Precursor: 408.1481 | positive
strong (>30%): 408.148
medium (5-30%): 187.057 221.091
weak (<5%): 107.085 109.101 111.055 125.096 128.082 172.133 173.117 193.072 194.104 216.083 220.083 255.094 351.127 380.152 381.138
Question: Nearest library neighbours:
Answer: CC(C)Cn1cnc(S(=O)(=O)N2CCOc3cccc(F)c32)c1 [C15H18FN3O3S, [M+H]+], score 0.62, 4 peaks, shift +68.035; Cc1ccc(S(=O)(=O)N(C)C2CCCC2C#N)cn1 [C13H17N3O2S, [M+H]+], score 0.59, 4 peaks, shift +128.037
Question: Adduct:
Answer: [M+H]+
Question: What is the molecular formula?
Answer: C18H19F2N5O4
Question: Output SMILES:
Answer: COc1cc(OC)c(F)c(COc2cnc(Nc3cnn(CCO)c3)nc2)c1F
Question: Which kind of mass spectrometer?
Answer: Orbitrap ID-X
Question: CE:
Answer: NCE 20%
